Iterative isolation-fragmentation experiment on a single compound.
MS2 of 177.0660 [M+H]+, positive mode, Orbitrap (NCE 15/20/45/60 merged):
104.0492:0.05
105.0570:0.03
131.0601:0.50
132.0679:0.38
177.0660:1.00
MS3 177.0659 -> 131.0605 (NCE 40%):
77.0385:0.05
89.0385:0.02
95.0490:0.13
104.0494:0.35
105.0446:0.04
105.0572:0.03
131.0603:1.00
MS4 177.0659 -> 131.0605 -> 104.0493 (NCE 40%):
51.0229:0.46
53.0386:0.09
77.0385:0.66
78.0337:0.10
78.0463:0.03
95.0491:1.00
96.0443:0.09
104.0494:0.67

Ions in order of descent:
C9H9N2O2+ -(CH2O2)-> C8H7N2+ -(CHN)-> C7H6N+
- What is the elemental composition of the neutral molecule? C9H8N2O2
- Molecular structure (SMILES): O=C(O)Cc1ccc2nc[nH]c2c1
